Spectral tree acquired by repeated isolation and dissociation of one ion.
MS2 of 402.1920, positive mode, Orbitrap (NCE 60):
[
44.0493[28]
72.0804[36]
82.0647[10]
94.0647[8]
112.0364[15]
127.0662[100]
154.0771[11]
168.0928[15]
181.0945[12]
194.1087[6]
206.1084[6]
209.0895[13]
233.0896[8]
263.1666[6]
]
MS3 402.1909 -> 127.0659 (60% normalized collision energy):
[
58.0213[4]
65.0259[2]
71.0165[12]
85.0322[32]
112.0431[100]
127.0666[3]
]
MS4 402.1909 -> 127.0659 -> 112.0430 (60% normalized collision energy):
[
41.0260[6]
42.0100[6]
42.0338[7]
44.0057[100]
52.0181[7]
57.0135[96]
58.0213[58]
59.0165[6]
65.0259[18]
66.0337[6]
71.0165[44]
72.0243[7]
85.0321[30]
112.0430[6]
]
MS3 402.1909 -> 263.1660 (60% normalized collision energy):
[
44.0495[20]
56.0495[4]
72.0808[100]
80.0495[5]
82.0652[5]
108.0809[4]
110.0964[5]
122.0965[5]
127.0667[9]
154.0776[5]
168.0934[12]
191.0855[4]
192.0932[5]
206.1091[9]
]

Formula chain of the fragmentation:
C18H24F4N5O+ -(C12H16F3N3O)-> C6H8FN2+ -(CH3)-> C5H5FN2+
C18H24F4N5O+ -(C4H4F3NO)-> C14H20FN4+
State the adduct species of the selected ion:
[M+H]+
Proposed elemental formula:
C18H23F4N5O
Inferred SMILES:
CCc1ncnc(N2CC3CN(C4CCN(CC(F)(F)F)C4=O)CC3C2)c1F
